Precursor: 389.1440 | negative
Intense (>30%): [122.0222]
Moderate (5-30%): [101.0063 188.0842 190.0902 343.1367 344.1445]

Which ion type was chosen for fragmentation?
[M+HCOO]-
Formula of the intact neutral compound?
C15H19F3N4O2
Identify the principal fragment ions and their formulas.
343.1367 C15H18F3N4O2-, 122.0222 C4H3F3N-
Proposed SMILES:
COC1(C(F)(F)F)CN(C(=O)NC2CCc3nc(C)ncc3C2)C1
Instrument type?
Bruker timsTOF Pro 2
Energy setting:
40 eV
Collision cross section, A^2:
190.4
